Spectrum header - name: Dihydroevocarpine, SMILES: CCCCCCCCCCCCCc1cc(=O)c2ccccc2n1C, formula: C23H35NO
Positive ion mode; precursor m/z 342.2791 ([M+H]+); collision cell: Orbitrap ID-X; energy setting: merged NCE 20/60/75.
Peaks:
(131.049 0.04)
(132.057 0.07)
(144.081 0.02)
(158.060 0.07)
(172.076 0.03)
(173.084 0.52)
(186.092 0.17)
(342.279 1.00)
